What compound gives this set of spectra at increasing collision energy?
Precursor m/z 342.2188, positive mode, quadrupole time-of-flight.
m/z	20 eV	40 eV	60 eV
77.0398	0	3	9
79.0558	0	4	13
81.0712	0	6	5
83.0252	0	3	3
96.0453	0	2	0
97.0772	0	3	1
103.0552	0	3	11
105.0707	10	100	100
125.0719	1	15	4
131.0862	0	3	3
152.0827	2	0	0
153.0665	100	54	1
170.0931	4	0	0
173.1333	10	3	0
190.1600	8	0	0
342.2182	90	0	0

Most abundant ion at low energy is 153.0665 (C7H9N2O2+); at high energy it is 105.0707 (C8H9+).
{"adduct": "[M+H]+", "fragments": "173.1333 C13H17+, 153.0665 C7H9N2O2+, 125.0719 C6H9N2O+, 105.0707 C8H9+, 103.0552 C8H7+, 79.0558 C6H7+", "formula": "C20H27N3O2", "smiles": "Cc1cccc(C2(CNC(=O)CCCc3nc(C)no3)CCCC2)c1", "name": "4-(3-methyl-1,2,4-oxadiazol-5-yl)-N-{[1-(3-methylphenyl)cyclopentyl]methyl}butanamide"}
